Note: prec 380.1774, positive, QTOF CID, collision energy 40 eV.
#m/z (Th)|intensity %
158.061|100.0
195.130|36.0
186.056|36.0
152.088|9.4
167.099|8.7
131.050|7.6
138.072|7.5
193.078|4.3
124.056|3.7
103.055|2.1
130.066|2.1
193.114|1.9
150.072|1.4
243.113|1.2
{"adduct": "[M+H]+", "formula": "C22H22FN3O2", "smiles": "c1(F)ccccc1N1CCCN(C(=O)Cc2cc3ccccc3c(=O)[nH]2)CC1"}
